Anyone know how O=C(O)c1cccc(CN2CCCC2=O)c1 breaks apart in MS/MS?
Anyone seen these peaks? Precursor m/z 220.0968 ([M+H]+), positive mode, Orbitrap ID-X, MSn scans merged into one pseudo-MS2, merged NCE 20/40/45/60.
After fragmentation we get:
over 30%: [220.0968 [C12H14NO3+],135.0439 [C8H7O2+],91.0541 [C7H7+],119.0489 [C8H7O+],65.0385]
5 to 30%: [95.0490 [C6H7O+],79.0541 [C6H7+],77.0385 [C6H5+],51.0229 [C4H3+],107.0490 [C7H7O+],89.0384 [C7H5+],98.0598 [C5H8NO+]]
